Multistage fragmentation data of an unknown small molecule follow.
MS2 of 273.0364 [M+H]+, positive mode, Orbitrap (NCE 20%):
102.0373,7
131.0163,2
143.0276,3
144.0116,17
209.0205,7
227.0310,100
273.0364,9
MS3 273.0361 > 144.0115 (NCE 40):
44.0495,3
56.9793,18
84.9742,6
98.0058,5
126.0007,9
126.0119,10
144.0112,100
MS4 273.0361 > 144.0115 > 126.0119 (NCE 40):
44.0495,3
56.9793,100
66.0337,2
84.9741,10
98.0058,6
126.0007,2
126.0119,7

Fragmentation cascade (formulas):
C10H13N2O3S2+ -(C5H7NOS)-> C5H6NO2S+
{"formula": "C10H12N2O3S2", "smiles": "Cc1nc(C(=O)NC2(C(=O)O)CCSC2)cs1"}
